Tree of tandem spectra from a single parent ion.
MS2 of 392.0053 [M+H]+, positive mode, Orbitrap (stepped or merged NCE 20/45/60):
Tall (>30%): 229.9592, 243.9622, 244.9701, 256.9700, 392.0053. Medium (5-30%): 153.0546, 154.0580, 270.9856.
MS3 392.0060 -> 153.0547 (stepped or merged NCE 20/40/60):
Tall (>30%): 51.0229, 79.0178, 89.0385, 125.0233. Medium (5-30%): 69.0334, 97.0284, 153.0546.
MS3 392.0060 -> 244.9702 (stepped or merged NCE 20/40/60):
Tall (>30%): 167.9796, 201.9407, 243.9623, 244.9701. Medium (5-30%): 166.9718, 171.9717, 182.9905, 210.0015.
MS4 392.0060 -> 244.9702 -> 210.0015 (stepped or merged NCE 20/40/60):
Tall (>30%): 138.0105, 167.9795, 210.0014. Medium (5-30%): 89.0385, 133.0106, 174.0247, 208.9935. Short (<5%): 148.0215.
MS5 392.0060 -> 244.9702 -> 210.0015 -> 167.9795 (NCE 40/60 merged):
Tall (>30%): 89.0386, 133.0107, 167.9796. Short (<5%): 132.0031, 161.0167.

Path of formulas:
C14H16Cl2N3O2S2+ -(C5H9NO2S)-> C9H7Cl2N2S+ -(Cl)-> C9H7ClN2S+ -(CH2N2)-> C8H5ClS+
FORMULA: C14H15Cl2N3O2S2
SMILES: CS(=O)(=O)N1CCN(c2nc(-c3ccc(Cl)cc3Cl)cs2)CC1
